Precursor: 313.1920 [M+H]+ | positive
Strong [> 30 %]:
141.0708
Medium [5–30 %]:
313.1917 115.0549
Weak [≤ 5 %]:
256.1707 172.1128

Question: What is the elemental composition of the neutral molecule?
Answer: C19H24N2O2
Question: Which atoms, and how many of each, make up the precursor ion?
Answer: C19H25N2O2+
Question: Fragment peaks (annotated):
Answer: 141.0708 C11H9+
Question: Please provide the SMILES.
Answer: CC(NC(=O)N(C)Cc1ccc2ccccc2c1)C1CCCO1
Question: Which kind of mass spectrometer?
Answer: Bruker timsTOF Pro 2
Question: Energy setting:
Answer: stepped 20/40/60 eV
Question: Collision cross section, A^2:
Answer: 171.8
